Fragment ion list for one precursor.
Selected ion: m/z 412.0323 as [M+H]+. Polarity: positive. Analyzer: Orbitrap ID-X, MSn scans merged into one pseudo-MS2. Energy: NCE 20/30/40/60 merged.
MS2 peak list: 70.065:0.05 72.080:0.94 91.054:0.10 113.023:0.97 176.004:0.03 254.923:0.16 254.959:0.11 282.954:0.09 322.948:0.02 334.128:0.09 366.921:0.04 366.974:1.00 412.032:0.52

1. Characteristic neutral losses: C2H7N (dimethylamine or ethylamine) to 366.974
2. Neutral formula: C16H18BrN3O3S
3. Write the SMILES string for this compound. CN(C)CCN(C(=O)C1=COCCO1)c1nc2ccc(Br)cc2s1
